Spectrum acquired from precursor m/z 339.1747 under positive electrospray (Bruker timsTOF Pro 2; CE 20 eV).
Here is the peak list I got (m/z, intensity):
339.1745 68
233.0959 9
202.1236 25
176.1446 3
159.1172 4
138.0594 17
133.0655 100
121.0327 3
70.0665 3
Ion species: [M+H]+. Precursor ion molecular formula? C17H27N2O3S+. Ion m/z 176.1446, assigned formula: C12H18N+. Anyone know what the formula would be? C17H26N2O3S. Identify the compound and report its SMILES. Cc1cccc(C2CCCN2C(=O)NCCCS(C)(=O)=O)c1C.
